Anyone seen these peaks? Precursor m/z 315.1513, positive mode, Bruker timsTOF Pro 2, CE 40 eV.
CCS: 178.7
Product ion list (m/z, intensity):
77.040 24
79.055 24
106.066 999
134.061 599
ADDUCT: [M+H]+
PRECURSOR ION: C18H20FN2O2+
FRAGMENTS: 134.061 C8H8NO+; 106.066 C7H8N+
FORMULA: C18H19FN2O2
RDBE: 10
GROUPS: amide; tertiary amine; benzene ring; pyrrolidine; aryl fluoride
SMILES: C1C(Oc2ccc(F)cc2)CCN1Cc1ccc(C(N)=O)cc1
